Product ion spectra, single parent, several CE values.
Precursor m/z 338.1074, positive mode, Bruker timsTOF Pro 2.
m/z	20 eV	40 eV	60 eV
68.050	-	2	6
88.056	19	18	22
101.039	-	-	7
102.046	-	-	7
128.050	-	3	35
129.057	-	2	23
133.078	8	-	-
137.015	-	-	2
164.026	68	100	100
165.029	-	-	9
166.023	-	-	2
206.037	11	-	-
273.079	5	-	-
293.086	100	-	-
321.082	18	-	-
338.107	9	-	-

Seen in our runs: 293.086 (C15H15ClFN2O+) tops the low-energy scan, 164.026 (C9H7ClN+) tops the high-energy scan.
Precursor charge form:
[M+H]+
For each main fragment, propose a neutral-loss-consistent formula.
321.082 C16H15ClFN2O2+; 293.086 C15H15ClFN2O+; 164.026 C9H7ClN+; 129.057 C9H7N+; 128.050 C9H6N+; 88.056 C4H7FN+
Elemental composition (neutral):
C16H17ClFN3O2
Canonical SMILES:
NC(=O)C1CC(F)CN1C(=O)CCn1ccc2cc(Cl)ccc21
What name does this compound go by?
(2S,4R)-1-[3-(5-chloro-1H-indol-1-yl)propanoyl]-4-fluoropyrrolidine-2-carboxamide
